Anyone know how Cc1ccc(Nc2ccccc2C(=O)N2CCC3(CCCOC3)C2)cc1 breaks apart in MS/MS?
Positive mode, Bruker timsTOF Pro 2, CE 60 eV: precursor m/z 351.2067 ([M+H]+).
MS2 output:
166.066 / 43 = C12H8N+
167.074 / 406 = C12H9N+
180.081 / 63 = C13H10N+
181.088 / 34 = C13H11N+
195.069 / 999 = C13H9NO+
208.076 / 63 = C14H10NO+
209.084 / 121 = C14H11NO+
210.092 / 745 = C14H12NO+
